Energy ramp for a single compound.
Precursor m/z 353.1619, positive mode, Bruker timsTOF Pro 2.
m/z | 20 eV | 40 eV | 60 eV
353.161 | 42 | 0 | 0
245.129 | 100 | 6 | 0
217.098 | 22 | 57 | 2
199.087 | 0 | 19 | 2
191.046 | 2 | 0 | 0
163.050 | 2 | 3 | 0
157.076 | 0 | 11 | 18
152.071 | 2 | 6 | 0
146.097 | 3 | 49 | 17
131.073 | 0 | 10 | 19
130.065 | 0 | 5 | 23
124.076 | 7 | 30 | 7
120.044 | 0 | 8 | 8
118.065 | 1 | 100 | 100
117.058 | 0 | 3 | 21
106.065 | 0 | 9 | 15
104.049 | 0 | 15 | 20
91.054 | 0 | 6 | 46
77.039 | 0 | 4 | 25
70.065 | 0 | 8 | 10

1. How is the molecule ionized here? [M+H]+
2. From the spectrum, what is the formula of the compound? C19H20N4O3
3. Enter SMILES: c1cccc(NC2CCN(C(=O)CCc3nc(-c4ccco4)no3)C2)c1
4. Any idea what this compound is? 3-[3-(furan-2-yl)-1,2,4-oxadiazol-5-yl]-1-[3-(phenylamino)pyrrolidin-1-yl]propan-1-one
